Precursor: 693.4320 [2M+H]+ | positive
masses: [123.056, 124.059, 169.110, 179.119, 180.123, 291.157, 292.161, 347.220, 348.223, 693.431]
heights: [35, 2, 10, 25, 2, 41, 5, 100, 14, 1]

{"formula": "C17H26N6O2", "precursor_ion": "C34H53N12O4+", "fragments": "347.220 C17H27N6O2+, 291.157 C13H19N6O2+, 179.119 C10H15N2O+, 169.110 C7H13N4O+, 123.056 C6H7N2O+", "name": "5-[1-(1-tert-butyl-5-ethyl-1H-pyrazole-4-carbonyl)piperidin-4-yl]-2,3-dihydro-1H-1,2,4-triazol-3-one", "smiles": "CCc1c(C(=O)N2CCC(c3nc(=O)[nH][nH]3)CC2)cnn1C(C)(C)C", "instrument": "Bruker timsTOF Pro 2", "collision_energy": "stepped 20/40/60 eV", "ccs": "247.7"}
